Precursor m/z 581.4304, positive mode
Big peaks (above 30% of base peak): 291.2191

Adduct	[2M+H]+
Formula	C16H26N4O
Fragments	291.2191 C16H27N4O+
Instrument	Bruker timsTOF Pro 2
Collision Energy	20 eV
Ccs	229.3
